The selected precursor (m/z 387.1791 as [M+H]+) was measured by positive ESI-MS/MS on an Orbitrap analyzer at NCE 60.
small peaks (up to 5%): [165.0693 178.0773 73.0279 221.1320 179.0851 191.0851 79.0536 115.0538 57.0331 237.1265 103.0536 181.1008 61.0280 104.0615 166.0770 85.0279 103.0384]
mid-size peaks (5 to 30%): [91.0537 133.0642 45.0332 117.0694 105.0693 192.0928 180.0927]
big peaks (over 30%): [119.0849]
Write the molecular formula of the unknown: C22H26O6. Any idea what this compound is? Tofogliflozin. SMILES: CCc1ccc(Cc2ccc3c(c2)C2(OC3)OC(CO)C(O)C(O)C2O)cc1.
